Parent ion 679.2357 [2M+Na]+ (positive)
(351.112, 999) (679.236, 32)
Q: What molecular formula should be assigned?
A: C18H17FN2O3
Q: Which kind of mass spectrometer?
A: Bruker timsTOF Pro 2
Q: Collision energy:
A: 20 eV
Q: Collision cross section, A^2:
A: 234.5
